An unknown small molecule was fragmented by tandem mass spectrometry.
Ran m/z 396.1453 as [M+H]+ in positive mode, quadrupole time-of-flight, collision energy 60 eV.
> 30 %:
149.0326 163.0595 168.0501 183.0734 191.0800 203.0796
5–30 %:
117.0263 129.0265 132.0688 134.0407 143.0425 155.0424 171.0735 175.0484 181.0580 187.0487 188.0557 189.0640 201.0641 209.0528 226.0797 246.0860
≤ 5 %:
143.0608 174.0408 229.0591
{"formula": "C18H17F4N5O", "smiles": "N#Cc1ccc(CNC(=O)N2CCCC(c3ncc(C(F)(F)F)[nH]3)C2)cc1F"}
